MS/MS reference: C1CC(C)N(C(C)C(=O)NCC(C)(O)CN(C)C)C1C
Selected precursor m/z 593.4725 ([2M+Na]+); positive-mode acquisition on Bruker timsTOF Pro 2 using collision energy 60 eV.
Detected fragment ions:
- +++, > 30 %: 263.174, 308.232
- ++, 5–30 %: 115.123, 194.115
- +, ≤ 5 %: 155.118
CCS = 250.0
